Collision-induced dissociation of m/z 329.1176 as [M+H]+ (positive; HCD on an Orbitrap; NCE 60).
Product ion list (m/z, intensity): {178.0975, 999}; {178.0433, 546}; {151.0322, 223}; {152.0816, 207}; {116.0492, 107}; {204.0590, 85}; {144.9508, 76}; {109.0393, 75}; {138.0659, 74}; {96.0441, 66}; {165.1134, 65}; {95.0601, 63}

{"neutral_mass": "328.1106", "precursor_ion": "C15H17N6OS+", "fragments": "204.0590 C10H10N3S+; 178.0975 C9H12N3O+; 178.0433 C8H8N3S+; 165.1134 C8H13N4+; 152.0816 C7H10N3O+; 138.0659 C6H8N3O+; 109.0393 C5H5N2O+", "formula": "C15H16N6OS", "rdbe": "11", "groups": "methoxy; aniline nitrogen; piperazine; thiophene; pyrimidine", "smiles": "C1CN(c2nccc(OC)n2)CCN1c1ncnc2ccsc12"}
